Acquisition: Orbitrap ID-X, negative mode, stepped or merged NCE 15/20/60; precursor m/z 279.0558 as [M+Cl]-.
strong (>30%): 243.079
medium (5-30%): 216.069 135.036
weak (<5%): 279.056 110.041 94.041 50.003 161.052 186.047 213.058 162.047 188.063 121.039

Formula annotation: C11H9FN6
Give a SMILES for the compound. Nc1ncnc2n[nH]c(Nc3ccc(F)cc3)c12
